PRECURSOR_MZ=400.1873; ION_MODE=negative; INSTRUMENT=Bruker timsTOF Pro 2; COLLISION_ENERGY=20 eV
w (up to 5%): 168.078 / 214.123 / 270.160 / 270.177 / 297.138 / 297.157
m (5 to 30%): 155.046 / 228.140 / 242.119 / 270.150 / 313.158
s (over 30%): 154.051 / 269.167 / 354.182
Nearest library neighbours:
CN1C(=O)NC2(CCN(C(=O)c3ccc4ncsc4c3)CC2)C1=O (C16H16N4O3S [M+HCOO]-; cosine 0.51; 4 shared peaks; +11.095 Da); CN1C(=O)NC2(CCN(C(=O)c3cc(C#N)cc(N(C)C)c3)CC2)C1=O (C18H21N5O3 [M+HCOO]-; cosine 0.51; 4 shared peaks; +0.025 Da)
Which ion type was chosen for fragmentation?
[M+HCOO]-
Candidate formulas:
C12H29N5O5S (+0.4 ppm), C20H25N3O3 (-1.4 ppm), C11H27FN7O3P (-1.7 ppm), C13H30N3O6P (+5.3 ppm); 45 CHNOPSFCl formulas within 10 ppm
Elemental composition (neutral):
C20H25N3O3
What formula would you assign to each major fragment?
354.182 C20H24N3O3-, 270.160 C16H20N3O-, 270.150 C17H20NO2-, 242.119 C15H16NO2-, 228.140 C15H18NO-
Total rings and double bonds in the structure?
10
Substructure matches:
amide; alcohol; benzene ring; pyrrolidine
SMILES:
c1cc(C=CCC(=O)N2CC(O)CC2c2nc(C)no2)ccc1C(C)C
